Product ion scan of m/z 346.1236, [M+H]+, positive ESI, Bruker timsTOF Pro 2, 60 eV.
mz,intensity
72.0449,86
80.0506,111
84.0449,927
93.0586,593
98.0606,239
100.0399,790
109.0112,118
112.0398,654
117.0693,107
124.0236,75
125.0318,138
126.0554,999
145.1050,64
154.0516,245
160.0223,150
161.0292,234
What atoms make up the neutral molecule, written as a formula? C17H19N3O3S. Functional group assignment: amide, imide, benzene ring, thiazole. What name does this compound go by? N-[2-(1,3-benzothiazol-2-yl)propyl]-3-(2,5-dioxopyrrolidin-1-yl)propanamide. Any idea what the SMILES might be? CC(CNC(=O)CCN1C(=O)CCC1=O)c1nc2ccccc2s1.
